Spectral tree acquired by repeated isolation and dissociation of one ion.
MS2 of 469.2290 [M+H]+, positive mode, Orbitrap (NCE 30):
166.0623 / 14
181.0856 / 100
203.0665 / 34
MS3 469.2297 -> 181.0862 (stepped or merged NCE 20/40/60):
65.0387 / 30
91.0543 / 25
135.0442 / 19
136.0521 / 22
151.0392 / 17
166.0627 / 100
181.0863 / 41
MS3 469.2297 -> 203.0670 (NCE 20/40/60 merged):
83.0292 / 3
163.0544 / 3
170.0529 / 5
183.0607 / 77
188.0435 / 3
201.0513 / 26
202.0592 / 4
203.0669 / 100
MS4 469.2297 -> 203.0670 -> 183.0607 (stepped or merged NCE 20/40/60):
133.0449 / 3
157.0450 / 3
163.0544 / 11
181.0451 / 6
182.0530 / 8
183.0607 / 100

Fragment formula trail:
C27H31F2N2O3+ -(C17H18F2N2)-> C10H13O3+
C27H31F2N2O3+ -(C14H22N2O3)-> C13H9F2+ -(FH)-> C13H8F+
Neutral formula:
C27H30F2N2O3
Chemical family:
Diphenylmethanes
What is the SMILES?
COc1ccc(CN2CCN(C(c3ccc(F)cc3)c3ccc(F)cc3)CC2)c(OC)c1OC
What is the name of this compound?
lomerizine
